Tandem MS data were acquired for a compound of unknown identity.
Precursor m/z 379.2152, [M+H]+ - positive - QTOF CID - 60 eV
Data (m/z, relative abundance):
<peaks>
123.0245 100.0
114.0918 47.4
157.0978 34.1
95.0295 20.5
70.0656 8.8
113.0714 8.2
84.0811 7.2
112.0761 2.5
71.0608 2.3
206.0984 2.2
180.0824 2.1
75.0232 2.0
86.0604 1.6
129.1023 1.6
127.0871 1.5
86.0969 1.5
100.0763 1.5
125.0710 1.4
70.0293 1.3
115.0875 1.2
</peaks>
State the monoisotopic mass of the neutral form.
378.2067
Which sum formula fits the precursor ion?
C19H28FN4O3+
For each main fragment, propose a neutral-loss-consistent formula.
157.0978 C7H13N2O2+; 123.0245 C7H4FO+; 114.0918 C6H12NO+; 95.0295 C6H4F+; 70.0656 C4H8N+
Give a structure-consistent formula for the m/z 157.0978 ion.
C7H13N2O2+
What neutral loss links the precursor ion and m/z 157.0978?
C12H15FN2O
Give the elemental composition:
C19H27FN4O3
Ring/double-bond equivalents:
8
Anyone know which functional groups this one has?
amide, tertiary amine, urea, benzene ring, morpholine, aryl fluoride
Resolved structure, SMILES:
O=C(NCCN1CCOCC1)N1CCCN(C(=O)c2ccc(F)cc2)CC1
Which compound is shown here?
4-(4-fluorobenzoyl)-N-[2-(morpholin-4-yl)ethyl]-1,4-diazepane-1-carboxamide
